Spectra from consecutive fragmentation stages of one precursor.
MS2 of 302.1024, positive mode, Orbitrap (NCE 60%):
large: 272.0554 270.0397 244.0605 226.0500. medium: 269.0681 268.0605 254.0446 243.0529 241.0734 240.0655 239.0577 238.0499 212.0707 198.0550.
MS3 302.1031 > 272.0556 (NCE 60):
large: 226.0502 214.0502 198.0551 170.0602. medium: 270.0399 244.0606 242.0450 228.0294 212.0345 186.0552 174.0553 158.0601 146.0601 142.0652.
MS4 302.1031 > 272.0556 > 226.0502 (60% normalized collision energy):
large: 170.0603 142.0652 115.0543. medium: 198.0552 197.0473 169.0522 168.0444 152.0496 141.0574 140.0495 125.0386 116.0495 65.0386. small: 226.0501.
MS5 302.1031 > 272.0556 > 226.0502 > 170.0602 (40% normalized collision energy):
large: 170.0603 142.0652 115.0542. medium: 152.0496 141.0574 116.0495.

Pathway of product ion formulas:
C16H16NO5+ -(C2H6)-> C14H10NO5+ -(CH2O2)-> C13H8NO3+ -(C2O2)-> C11H8NO+
Selected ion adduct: [M+H]+
Assigned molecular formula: C16H15NO5
What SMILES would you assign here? COc1cc2c(c(O)c1OC)c(=O)c1cccc(O)c1n2C
Chemical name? 1,5-dihydroxy-2,3-dimethoxy-10-methyl-9-acridone
